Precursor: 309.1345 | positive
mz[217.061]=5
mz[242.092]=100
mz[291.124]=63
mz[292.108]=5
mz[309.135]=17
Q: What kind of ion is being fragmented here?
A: [M+H]+
Q: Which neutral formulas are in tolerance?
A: C13H21FO7 (+0.3 ppm), C17H16N4O2 (-0.3 ppm), C12H19F3N4S (-3.3 ppm); 20 CHNOPSFCl formulas within 5 ppm
Q: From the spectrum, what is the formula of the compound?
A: C17H16N4O2
Q: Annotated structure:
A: c1ccn(CCNC(=O)c2[nH]nc3c2COc2ccccc2-3)c1
Q: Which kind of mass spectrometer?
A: Orbitrap ID-X
Q: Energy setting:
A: NCE 20%
